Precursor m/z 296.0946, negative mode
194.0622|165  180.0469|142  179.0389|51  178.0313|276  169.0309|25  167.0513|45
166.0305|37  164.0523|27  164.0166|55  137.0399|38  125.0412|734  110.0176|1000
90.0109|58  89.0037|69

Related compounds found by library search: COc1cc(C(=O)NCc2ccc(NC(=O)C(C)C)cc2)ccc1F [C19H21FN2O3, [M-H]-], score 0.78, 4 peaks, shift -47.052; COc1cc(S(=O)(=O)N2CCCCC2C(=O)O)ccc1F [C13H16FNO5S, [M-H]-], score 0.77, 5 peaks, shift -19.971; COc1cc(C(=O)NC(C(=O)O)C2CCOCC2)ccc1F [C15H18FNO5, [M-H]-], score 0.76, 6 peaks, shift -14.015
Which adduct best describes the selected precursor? [M-H]-
What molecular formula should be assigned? C14H16FNO5
Structure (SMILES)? c1(F)ccc(C(=O)N2CCOCC2CC(=O)O)cc1OC
Identify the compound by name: 2-[4-(4-fluoro-3-methoxybenzoyl)morpholin-3-yl]acetic acid
MS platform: Bruker timsTOF Pro 2
Collision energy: 40 eV
CCS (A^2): 165.0
